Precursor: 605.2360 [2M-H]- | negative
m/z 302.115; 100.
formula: C15H17N3O4
fragments: 302.115 C15H16N3O4-
rdbe: 9
instrument: Bruker timsTOF Pro 2
collision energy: 40 eV
ccs: 243.9
